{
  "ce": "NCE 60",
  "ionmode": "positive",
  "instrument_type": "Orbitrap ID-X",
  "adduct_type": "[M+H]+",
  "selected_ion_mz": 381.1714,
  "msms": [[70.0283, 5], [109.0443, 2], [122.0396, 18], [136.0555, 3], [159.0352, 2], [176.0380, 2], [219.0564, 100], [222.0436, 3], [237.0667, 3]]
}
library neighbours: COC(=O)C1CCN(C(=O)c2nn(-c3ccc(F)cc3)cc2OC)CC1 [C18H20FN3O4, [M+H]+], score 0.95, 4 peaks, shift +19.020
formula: C21H21FN4O2
rdbe: 13
smiles: COc1cn(-c2ccc(F)cc2)nc1C(=O)N1CCN(c2ccccc2)CC1
